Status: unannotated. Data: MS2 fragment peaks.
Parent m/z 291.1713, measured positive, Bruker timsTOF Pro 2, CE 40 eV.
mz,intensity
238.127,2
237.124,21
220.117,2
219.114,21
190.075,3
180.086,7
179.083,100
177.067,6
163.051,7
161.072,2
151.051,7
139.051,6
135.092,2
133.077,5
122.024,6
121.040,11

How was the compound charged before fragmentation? [M+H]+
Neutral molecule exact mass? 290.1630
Can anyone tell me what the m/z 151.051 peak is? C7H7N2O2+
Determine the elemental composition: C16H22N2O3
functional_groups: ester; pyridine; morpholine
Output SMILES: CC1CN(c2ccc(C(=O)OC3CCC3)cn2)CC(C)O1
Identify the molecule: cyclobutyl 6-(2,6-dimethylmorpholin-4-yl)pyridine-3-carboxylate
